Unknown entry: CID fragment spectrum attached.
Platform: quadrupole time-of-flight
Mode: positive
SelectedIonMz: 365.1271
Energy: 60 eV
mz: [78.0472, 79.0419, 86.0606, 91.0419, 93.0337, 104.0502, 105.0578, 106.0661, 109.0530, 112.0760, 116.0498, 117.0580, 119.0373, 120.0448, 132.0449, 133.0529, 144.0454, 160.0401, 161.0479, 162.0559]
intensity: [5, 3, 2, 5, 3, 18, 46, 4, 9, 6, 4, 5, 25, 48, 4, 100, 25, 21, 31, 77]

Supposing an [M+H]+ ion, M works out to 365.1271 - 1.0073 = 364.1198 Da.
Elemental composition C16H20N4O4S (-1.9 ppm, RDBE 9), picked from 112 formulas within 10 ppm.
Fragments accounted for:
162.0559 C9H8NO2+, loss of C7H13N3O2S
160.0401 C9H6NO2+, loss of C7H15N3O2S
144.0454 C9H6NO+, loss of C7H15N3O3S
120.0448 C7H6NO+, loss of C9H15N3O3S
112.0760 C6H10NO+, loss of C10H11N3O3S
105.0578 C7H7N+, loss of C9H14N3O4S
104.0502 C7H6N+, loss of C9H15N3O4S
Which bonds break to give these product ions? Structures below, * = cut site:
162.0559 *C(=O)C1CN(*)c2ccccc2O1
160.0401 *C(=O)C1CN(*)c2ccccc2O1
112.0760 *CC(*)C(=O)NCCC
Assigned: 4-[(1-methyl-1H-pyrazol-4-yl)sulfonyl]-N-propyl-3,4-dihydro-2H-1,4-benzoxazine-2-carboxamide / C16H20N4O4S / CCCNC(=O)C1CN(S(=O)(=O)c2cnn(C)c2)c2ccccc2O1
